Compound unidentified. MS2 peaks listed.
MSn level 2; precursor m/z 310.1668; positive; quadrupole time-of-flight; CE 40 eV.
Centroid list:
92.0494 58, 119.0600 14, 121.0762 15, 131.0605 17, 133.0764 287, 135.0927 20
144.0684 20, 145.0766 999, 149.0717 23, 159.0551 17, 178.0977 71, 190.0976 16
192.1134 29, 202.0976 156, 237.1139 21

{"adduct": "[M+H]+", "formula": "C17H19N5O", "groups": "amide, aniline nitrogen, pyridine, imidazole", "smiles": "Cc1cccn2c(CNc3cc(C(=O)N(C)C)ccn3)cnc12"}
